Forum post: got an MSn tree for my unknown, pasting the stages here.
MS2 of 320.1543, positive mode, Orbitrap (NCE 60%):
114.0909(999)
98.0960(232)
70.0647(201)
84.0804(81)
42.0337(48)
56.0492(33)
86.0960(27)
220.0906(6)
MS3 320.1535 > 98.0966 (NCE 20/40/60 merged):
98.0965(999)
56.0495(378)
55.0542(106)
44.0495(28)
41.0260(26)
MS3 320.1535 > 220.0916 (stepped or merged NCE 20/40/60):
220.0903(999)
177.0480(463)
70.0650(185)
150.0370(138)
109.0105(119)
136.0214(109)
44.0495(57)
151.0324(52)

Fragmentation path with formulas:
C15H22N5OS+ -(C9H10N4OS)-> C6H12N+
Adduct: [M+H]+
Formula: C15H21N5OS
Smiles: Cc1ccc(-c2nnc(SCCN3CCOCC3)n2N)cc1
